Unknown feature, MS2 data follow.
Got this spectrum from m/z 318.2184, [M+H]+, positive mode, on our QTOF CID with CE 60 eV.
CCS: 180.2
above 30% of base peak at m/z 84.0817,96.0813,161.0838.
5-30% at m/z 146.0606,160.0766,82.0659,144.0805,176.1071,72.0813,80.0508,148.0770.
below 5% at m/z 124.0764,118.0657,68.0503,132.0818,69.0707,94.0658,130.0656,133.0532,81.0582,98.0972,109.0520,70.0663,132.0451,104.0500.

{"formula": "C18H27N3O2", "smiles": "COc1ccccc1NC1CCN(CC(=O)N(C)C2CC2)CC1"}
